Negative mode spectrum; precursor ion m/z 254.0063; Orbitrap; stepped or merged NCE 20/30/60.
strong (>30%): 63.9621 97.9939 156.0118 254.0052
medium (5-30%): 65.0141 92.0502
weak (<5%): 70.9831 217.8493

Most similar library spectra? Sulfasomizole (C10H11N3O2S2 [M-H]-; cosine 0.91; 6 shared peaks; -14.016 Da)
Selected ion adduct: [M-H]-
What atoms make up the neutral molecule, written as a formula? C9H9N3O2S2
Which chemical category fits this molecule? Benzene and substituted derivatives / Benzenesulfonamides
List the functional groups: aniline nitrogen, sulfonamide, benzene ring, thiazole
Give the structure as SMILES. c1cc(S(=O)(=O)Nc2nccs2)ccc1N
What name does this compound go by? sulfathiazole
